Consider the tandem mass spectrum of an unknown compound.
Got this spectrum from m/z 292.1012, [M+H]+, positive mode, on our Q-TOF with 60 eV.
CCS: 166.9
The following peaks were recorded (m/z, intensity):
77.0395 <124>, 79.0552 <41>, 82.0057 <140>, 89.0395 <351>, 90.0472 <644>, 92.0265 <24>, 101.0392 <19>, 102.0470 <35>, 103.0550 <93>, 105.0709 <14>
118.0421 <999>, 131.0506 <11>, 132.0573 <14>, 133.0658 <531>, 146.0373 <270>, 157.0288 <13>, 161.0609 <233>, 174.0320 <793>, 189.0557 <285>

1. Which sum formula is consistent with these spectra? C15H17NO3S
2. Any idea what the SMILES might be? COc1ccc2oc(C)c(C(=O)N3CCSCC3)c2c1
